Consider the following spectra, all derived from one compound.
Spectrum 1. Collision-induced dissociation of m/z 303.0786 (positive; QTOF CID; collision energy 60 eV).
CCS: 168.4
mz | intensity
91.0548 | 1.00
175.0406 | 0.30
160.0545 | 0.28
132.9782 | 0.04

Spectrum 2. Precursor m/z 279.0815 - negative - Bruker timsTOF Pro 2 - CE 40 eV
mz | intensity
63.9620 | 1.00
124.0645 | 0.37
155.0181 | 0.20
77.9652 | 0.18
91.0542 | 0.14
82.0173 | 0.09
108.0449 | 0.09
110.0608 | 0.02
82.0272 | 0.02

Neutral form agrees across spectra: 280.0894 from 303.0786 as [M+Na]+; 280.0888 from 279.0815 as [M-H]-.
What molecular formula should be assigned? C13H16N2O3S
Fragment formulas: from the [M-H]- precursor, 155.0181 C7H7O2S-, 124.0645 C6H8N2O-, 91.0542 C7H7-, 77.9652 NO2S-, 63.9620 O2S-
Suggested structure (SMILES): CC(C)c1cc(NS(=O)(=O)Cc2ccccc2)no1
